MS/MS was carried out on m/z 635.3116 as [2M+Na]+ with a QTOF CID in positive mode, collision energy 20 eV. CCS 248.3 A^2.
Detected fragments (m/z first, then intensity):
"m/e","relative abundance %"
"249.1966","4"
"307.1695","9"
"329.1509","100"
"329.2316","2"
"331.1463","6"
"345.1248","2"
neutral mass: 306.1613
formula: C13H26N2O4S
